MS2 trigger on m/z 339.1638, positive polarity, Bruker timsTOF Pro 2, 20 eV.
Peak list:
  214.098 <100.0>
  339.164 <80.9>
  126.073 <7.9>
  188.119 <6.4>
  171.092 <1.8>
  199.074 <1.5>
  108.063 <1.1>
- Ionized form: [M+H]+
- Anyone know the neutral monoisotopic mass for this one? 338.1554
- Which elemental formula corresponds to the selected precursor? C16H21F2N4O2+
- Formula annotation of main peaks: 126.073 C4H10F2NO+
- Write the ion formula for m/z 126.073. C4H10F2NO+
- The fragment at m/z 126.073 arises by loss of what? C12H11N3O
- Empirical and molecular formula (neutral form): C16H20F2N4O2
- Rings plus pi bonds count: 8
- Functional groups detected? alcohol, urea, benzene ring, pyrazole
- 2D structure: Cc1ccc(-n2cc(NC(=O)N(CCO)CC(F)F)cn2)c(C)c1
